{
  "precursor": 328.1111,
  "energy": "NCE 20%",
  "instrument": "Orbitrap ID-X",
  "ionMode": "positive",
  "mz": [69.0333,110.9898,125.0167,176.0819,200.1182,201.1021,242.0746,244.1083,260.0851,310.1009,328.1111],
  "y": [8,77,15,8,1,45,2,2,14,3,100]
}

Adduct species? [M+H]+
Neutral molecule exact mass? 327.1041
Provide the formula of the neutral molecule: C17H17N3O2S
functional_groups: amide; benzene ring; thiophene
Can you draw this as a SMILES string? c1ccc(C(=O)NN=C(C)c2cccc(NC(=O)C3CC3)c2)s1
